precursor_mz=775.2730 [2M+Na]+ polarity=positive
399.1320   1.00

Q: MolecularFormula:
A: C22H20N2O4
Q: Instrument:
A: Bruker timsTOF Pro 2
Q: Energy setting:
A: 20/40/60 eV combined
Q: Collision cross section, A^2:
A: 269.9
